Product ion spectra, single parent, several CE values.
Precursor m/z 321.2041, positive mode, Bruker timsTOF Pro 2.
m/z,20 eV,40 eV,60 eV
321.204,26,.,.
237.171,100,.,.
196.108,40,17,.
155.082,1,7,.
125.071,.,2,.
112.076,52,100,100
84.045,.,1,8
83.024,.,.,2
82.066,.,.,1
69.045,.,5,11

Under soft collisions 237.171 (C12H21N4O+) leads; under hard collisions 112.076 (C6H10NO+) leads.
Precursor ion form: [M+H]+
What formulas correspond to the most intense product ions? 237.171 C12H21N4O+, 196.108 C9H14N3O2+, 112.076 C6H10NO+, 69.045 C3H5N2+
Neutral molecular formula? C15H24N6O2
Which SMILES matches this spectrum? Cc1noc(C2C(C)OCCN2Cc2ncnn2CC(C)C)n1
